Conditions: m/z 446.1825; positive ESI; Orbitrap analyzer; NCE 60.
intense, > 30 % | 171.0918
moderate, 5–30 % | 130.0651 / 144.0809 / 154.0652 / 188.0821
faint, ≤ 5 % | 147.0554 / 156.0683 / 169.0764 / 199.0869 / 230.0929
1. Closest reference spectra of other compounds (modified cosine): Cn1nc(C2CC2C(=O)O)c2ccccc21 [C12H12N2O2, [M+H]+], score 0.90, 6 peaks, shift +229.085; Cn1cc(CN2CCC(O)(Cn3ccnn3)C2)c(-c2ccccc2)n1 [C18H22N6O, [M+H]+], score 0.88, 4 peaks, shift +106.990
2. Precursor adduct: [M+H]+
3. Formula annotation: C24H23N5O4
4. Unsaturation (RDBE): 16
5. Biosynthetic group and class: Alkaloids; Anthranilic acid alkaloids
6. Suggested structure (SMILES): O=c1c2ccccc2nc2n1C(CC1(O)c3ccccc3N3C(=O)C(C)NC31)C(=O)NC2C
7. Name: Fumiquinazoline a
8. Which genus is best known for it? Aspergillus
